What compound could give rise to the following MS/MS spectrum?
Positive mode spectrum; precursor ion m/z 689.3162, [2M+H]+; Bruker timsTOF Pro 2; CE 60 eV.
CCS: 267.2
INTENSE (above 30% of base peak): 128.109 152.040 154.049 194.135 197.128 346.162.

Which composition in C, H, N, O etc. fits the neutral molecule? C19H21FN2O3. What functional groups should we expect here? amide, methoxy, benzene ring, pyridine, aryl fluoride. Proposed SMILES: c1(=O)cc(OC)c(C(=O)NC2(C(C)(C)c3ccc(F)cc3)CC2)c[nH]1.
